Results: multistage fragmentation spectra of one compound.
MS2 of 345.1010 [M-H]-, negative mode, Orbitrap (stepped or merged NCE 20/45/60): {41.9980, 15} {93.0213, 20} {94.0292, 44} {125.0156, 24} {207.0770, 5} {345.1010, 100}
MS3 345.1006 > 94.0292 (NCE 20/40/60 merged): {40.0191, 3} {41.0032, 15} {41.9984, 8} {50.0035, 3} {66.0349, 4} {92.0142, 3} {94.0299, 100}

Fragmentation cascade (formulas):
C18H18ClN2O3- -(C13H14ClNO2)-> C5H4NO-
- Which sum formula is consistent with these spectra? C18H19ClN2O3
- 2D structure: c1(C(=O)NCCc2ccc(Cl)cc2)ccnc(OC2CCOC2)c1
